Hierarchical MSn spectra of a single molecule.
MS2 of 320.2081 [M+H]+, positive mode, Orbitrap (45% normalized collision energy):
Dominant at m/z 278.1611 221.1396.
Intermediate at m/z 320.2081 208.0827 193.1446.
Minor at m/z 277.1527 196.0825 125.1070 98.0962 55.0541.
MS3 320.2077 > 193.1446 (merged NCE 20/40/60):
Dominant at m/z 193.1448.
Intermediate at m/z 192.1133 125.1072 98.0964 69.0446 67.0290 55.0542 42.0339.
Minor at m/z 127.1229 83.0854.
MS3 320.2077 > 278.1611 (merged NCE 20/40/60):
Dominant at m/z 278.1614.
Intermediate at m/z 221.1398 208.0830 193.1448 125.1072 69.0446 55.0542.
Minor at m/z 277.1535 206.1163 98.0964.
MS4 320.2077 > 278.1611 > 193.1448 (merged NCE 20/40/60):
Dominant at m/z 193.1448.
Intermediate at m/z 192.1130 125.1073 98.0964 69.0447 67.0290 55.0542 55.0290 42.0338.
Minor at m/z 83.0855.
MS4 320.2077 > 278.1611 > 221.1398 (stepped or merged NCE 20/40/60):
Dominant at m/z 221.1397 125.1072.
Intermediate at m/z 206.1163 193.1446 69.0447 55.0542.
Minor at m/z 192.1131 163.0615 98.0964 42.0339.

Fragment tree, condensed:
C16H26N5O2+ -(C3H6)-> C13H20N5O2+
1. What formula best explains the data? C16H25N5O2
2. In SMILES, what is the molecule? CCCn1c(N2CCCCCC2)nc2c1c(=O)n(C)c(=O)n2C
